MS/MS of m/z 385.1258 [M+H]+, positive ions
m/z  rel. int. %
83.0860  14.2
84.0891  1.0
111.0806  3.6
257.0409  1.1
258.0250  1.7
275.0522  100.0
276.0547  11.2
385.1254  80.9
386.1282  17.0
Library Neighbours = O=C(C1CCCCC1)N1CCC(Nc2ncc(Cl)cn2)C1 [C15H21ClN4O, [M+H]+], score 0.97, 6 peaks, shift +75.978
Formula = C17H24N2O4S2
Smiles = s1cc(C(=O)NC2CCN(C(=O)C3CCCCC3)C2)cc1S(C)(=O)=O
Instrument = Bruker timsTOF Pro 2
Collision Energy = 20 eV
Ccs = 199.5
